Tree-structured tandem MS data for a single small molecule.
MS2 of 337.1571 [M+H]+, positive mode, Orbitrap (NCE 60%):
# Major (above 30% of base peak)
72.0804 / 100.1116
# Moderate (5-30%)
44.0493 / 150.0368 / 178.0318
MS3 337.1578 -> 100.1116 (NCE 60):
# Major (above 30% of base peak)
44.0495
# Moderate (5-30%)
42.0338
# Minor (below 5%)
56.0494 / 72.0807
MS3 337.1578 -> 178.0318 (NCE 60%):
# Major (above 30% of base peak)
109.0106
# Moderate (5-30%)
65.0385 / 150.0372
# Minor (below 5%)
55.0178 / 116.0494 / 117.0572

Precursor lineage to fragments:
C17H25N2O3S+ -(C11H11NO3S)-> C6H14N+
C17H25N2O3S+ -(C8H17NO2)-> C9H8NOS+
Based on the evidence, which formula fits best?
C17H24N2O3S
Deduced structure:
CCN(CC)CCOC(=O)CC1(C)Sc2ccccc2NC1=O
Identified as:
2-(diethylamino)ethyl (2-methyl-3-oxo-3,4-dihydro-2H-1,4-benzothiazin-2-yl)acetate
